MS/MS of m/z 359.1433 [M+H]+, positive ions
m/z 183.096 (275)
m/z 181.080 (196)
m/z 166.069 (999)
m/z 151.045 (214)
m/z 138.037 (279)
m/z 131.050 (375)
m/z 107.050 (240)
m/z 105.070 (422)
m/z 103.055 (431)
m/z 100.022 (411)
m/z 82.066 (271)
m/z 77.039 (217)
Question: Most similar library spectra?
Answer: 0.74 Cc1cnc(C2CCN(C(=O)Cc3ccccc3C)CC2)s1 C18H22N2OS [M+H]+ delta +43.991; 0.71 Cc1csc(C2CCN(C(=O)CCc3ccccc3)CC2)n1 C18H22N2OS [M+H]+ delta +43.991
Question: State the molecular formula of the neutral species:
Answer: C19H22N2O3S
Question: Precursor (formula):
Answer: C19H23N2O3S+
Question: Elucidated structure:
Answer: Cc1csc(C2CCN(C(=O)CCc3ccc(C(=O)O)cc3)CC2)n1
Question: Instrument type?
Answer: Bruker timsTOF Pro 2
Question: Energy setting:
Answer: 60 eV
Question: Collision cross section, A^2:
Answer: 177.7
